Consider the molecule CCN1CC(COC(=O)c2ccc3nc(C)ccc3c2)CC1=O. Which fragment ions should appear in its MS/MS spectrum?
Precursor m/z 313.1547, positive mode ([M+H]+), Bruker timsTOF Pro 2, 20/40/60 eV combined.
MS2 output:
313.1552	100	C18H21N2O3+
188.0713	89	C11H10NO2+
170.0607	72	C11H8NO+
144.0812	28	C10H10N+
142.0655	26	C10H8N+
128.0498	8	C9H6N+
126.0918	5	C7H12NO+
115.0545	12
103.0546	4
77.0386	3	C6H5+
Collision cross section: 173.7
